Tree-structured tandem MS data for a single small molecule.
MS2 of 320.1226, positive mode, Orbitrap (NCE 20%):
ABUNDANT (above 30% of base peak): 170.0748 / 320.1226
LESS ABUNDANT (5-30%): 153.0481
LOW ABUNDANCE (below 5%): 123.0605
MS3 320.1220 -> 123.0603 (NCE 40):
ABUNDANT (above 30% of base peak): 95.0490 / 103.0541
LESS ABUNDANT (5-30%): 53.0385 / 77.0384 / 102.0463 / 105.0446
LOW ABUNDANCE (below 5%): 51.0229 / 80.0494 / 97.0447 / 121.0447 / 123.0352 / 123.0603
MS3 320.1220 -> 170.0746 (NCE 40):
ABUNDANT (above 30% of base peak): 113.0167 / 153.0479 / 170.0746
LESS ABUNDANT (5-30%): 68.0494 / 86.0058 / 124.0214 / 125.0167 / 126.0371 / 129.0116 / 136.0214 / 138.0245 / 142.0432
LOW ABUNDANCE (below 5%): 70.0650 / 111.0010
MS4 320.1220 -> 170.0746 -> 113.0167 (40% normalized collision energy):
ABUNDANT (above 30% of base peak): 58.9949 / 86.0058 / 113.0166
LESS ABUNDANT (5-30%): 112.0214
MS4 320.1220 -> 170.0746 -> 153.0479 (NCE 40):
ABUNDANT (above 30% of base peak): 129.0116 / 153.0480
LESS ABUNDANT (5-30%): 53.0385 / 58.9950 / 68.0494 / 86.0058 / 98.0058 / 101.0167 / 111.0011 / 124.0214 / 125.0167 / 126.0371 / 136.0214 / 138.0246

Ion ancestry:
C16H19FN3OS+ -(C8H11N3OS)-> C8H8F+
C16H19FN3OS+ -(C9H7FO)-> C7H12N3S+ -(C3H7N)-> C4H5N2S+
C16H19FN3OS+ -(C9H7FO)-> C7H12N3S+ -(H3N)-> C7H9N2S+
{"adduct": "[M+H]+", "formula": "C16H18FN3OS", "smiles": "O=C(CCc1ccccc1F)NC1CCN(c2nccs2)C1"}
